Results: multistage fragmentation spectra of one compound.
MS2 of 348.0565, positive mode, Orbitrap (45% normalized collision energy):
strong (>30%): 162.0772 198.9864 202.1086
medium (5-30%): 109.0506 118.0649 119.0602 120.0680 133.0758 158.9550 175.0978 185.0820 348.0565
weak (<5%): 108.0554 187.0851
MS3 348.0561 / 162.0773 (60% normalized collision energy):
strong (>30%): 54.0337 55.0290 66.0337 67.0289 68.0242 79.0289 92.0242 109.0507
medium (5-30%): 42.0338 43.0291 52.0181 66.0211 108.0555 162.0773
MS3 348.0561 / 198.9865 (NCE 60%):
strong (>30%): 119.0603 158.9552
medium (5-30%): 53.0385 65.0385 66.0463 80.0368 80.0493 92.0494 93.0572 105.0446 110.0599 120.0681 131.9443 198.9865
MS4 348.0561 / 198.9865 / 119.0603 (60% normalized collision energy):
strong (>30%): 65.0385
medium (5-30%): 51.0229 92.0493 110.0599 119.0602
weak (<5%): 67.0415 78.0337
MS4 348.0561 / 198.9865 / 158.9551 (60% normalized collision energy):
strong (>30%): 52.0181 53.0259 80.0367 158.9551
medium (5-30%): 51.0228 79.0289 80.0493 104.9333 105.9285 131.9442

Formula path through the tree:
C13H15BrN7+, minus C6H7BrN2 gives C7H8N5+
C13H15BrN7+, minus C6H7N5 gives C7H8BrN2+, minus BrH gives C7H7N2+
C13H15BrN7+, minus C6H7N5 gives C7H8BrN2+, minus C3H4 gives C4H4BrN2+
- What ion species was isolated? [M+H]+
- Neutral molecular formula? C13H14BrN7
- Please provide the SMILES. n1c(C)cc(N2CC(Cn3cc(Br)cn3)C2)n2ncnc12
